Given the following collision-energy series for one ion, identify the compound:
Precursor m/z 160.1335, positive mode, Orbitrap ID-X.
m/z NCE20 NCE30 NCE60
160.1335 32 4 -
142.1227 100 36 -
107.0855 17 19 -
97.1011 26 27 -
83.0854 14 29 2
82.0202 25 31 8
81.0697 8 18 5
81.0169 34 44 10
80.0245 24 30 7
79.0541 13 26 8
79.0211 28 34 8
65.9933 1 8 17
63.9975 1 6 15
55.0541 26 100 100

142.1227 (C8H16NO+) is most intense at low collision energy but is overtaken by 55.0541 (C4H7+) at high collision energy.
Q: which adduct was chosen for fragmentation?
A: [M+H]+
Q: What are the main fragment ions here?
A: 142.1227 C8H16NO+, 107.0855 C8H11+, 97.1011 C7H13+, 83.0854 C6H11+, 81.0697 C6H9+, 79.0541 C6H7+, 55.0541 C4H7+
Q: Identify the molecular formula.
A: C8H17NO2
Q: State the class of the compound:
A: Fatty acids and conjugates
Q: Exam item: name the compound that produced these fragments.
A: 8-Aminooctanoic acid
Q: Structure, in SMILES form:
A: NCCCCCCCC(=O)O
